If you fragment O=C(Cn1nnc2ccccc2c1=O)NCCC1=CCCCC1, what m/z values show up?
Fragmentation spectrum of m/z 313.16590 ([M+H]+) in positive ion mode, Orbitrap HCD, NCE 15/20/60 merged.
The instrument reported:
> 67.05388 100
> 81.06947 26
> 109.10089 71
> 124.11169 31
> 132.04401 47
> 149.07067 24
> 150.05460 16
> 177.06565 61
